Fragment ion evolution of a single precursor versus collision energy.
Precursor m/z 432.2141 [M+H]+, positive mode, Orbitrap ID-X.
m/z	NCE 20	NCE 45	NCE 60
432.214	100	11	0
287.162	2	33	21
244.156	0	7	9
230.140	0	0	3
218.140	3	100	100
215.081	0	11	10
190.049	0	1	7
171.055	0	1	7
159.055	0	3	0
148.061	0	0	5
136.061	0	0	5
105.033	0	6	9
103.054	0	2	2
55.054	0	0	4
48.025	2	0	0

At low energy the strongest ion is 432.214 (C23H26N7O2+), but at high energy 218.140 (C11H16N5+) outgrows it.
Question: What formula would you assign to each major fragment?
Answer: 287.162 C14H19N6O+; 218.140 C11H16N5+; 215.081 C12H11N2O2+
Question: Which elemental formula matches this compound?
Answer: C23H25N7O2
Question: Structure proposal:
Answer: O=C(NCCn1ncc2c(N3CCCCCC3)ncnc21)c1cc(-c2ccccc2)on1
